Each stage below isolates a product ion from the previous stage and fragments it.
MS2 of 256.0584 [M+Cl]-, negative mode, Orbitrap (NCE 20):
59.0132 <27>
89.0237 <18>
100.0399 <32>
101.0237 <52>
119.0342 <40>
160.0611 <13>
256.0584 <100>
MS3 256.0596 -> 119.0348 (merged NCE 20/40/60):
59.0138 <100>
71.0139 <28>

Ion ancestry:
C8H15ClNO6- -(C4H8ClNO2)-> C4H7O4-
FORMULA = C8H15NO6
CLASS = Organic oxygen compounds / Organooxygen compounds
NP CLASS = Carbohydrates / Aminosugars and aminoglycosides
SMILES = CC(=O)NC(C=O)C(O)C(O)C(O)CO
REPORTED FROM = Phaseolus vulgaris, Homo sapiens
